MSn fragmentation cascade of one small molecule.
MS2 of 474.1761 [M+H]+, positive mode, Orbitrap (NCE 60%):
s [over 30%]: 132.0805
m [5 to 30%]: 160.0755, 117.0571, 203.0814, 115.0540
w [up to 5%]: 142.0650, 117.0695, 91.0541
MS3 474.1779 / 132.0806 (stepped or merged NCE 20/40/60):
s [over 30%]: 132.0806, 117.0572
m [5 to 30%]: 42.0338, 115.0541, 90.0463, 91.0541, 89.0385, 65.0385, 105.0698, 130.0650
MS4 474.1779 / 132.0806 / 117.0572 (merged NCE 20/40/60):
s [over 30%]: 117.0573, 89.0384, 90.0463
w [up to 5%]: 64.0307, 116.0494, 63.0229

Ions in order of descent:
C25H24N5O5+, minus C16H14N4O5 gives C9H10N+, minus CH3 gives C8H7N+
Neutral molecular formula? C25H23N5O5
Top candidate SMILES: Cc1cc(-c2cc(C(=O)NCc3cccc(C4(C)NC(=O)NC4=O)c3)c3c(C)noc3n2)c(C)o1
